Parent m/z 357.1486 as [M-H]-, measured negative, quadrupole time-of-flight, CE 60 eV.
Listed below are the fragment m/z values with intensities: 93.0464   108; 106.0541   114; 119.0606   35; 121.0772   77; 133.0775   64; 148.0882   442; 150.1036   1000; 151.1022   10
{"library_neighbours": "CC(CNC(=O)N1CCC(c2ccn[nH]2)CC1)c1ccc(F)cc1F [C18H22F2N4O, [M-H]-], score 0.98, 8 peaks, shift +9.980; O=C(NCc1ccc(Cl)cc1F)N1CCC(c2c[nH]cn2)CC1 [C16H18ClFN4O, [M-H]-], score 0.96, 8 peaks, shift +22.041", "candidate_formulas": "C19H23ClN4O (-0.5 ppm), C16H23F5O3 (-2.4 ppm), C16H24ClFN4O2 (-3.6 ppm), C15H29F2O3PS (+4.4 ppm), C13H25ClF2N4O3 (-6.8 ppm); 72 CHNOPSFCl formulas within 10 ppm", "formula": "C19H23ClN4O", "smiles": "O=C(NC1CC(c2ccc(Cl)cc2)C1)N1CCC(c2ccn[nH]2)CC1"}
